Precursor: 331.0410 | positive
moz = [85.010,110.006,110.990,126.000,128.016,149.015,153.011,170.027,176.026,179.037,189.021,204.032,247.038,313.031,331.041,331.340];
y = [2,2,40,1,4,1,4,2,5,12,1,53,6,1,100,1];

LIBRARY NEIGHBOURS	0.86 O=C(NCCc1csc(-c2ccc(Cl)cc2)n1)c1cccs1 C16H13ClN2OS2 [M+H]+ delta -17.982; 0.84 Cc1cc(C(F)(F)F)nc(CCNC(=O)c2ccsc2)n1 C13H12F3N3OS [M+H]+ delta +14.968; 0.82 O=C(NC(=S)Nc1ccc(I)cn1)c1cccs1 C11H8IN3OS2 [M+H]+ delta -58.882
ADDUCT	[M+H]+
FORMULA	C15H11ClN4OS
FRAGMENTS	247.038 C11H8ClN4O+; 204.032 C10H7ClN3+; 179.037 C9H8ClN2+; 153.011 C6H5N2OS+; 128.016 C5H6NOS+; 110.990 C5H3OS+
SMILES	c1(-c2[nH]ncc2C=NNC(=O)c2cccs2)ccc(Cl)cc1
INSTRUMENT	Orbitrap ID-X
COLLISION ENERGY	NCE 20%
